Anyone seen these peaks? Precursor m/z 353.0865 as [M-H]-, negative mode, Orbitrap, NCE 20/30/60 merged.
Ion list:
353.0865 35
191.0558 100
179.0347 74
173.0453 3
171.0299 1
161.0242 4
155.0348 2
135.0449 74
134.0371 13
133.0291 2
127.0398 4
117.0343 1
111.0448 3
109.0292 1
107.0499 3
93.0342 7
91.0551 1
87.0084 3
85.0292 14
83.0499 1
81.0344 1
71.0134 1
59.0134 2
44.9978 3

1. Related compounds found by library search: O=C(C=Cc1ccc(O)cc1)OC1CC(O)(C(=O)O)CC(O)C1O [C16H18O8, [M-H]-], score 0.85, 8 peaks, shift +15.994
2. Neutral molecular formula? C16H18O9
3. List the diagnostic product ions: 191.0558 = quinate, 179.0347 = caffeate
4. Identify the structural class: Organic oxygen compounds > Organooxygen compounds > Alcohols and polyols
5. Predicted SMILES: O=C(C=Cc1ccc(O)c(O)c1)OC1CC(O)(C(=O)O)CC(O)C1O
